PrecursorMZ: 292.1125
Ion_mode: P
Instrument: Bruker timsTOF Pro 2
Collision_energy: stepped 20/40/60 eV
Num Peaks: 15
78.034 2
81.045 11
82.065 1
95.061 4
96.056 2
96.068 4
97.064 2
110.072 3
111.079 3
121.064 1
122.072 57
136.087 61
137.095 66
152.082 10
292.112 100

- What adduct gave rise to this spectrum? [M+H]+
- Formula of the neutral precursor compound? C14H17N3O2S
- Give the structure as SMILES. Cc1cccc(S(=O)(=O)Cc2nnc(C3CC3)n2C)c1
- Record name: 3-cyclopropyl-4-methyl-5-[(3-methylbenzenesulfonyl)methyl]-4H-1,2,4-triazole
